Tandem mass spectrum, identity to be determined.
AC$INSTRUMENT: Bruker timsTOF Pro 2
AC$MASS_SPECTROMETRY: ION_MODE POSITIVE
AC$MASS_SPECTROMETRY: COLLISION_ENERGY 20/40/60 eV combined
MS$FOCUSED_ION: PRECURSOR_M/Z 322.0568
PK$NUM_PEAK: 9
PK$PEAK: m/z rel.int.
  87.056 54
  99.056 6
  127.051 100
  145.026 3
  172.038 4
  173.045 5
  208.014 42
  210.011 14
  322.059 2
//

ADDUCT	[M+H]+
FORMULA	C12H11ClF3N3O2
SMILES	O=C(CNc1ccc(Cl)c(C(F)(F)F)c1)N1CCNC1=O
